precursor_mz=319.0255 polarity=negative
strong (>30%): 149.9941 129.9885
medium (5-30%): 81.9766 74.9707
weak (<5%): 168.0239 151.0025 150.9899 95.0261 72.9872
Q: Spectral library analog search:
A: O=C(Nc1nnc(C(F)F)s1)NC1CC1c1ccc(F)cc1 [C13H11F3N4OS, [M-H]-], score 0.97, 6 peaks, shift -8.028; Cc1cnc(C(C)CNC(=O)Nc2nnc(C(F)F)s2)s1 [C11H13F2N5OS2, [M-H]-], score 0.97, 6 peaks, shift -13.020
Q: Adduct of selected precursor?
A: [M-H]-
Q: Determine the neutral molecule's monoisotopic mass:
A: 320.0326
Q: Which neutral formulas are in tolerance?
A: C9H10F2N6OS2 (+0.7 ppm), C9H2F2N10O2 (-0.8 ppm), C9H10FN4O6P (+1.8 ppm); 100 CHNOPSFCl formulas within 10 ppm
Q: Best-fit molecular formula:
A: C9H10F2N6OS2
Q: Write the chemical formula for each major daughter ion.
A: 149.9941 C3H2F2N3S-, 129.9885 C3HFN3S-
Q: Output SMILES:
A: CNc1nc(CNC(=O)Nc2nnc(C(F)F)s2)cs1
Q: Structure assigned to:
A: 1-[5-(difluoromethyl)-1,3,4-thiadiazol-2-yl]-3-{[2-(methylamino)-1,3-thiazol-4-yl]methyl}urea
Q: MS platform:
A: Bruker timsTOF Pro 2
Q: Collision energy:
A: 40 eV
Q: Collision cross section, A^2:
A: 173.4
